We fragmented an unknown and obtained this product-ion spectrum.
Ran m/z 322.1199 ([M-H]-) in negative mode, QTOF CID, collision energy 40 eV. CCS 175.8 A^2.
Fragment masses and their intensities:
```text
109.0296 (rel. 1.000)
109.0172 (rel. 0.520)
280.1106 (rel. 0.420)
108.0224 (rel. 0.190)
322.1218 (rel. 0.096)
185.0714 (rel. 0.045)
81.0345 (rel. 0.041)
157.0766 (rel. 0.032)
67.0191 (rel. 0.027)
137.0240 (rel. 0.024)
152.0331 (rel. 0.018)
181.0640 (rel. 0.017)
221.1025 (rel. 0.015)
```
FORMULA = C18H17N3O3
RDBE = 12
GROUPS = amide; phenol; benzene ring; pyrazole
SMILES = c1nn(C)cc1-c1cccc(CNC(=O)c2cc(O)cc(O)c2)c1
